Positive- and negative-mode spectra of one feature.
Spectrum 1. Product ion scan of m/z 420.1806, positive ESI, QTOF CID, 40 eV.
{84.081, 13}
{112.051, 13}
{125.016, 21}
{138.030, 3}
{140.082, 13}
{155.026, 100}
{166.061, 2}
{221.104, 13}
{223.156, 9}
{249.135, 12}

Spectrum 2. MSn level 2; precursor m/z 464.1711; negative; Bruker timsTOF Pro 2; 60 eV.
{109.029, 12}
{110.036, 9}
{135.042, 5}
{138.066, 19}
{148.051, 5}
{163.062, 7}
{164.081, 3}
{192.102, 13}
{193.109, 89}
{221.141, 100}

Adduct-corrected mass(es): 419.1733 from 420.1806 as [M+H]+; 419.1729 from 464.1711 as [M+HCOO]-.
- Neutral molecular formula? C20H26ClN5O3
- Major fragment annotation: from the [M+H]+ precursor, 221.104 C10H13N4O2+; 155.026 C8H8ClO+; 125.016 C7H6Cl+; 112.051 C4H6N3O+; 84.081 C5H10N+
- Structure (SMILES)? CCOc1cc(NC2CCN(C(=O)NCc3ccc(Cl)cc3OC)CC2)ncn1
- Identity: N-[(4-chloro-2-methoxyphenyl)methyl]-4-[(6-ethoxypyrimidin-4-yl)amino]piperidine-1-carboxamide
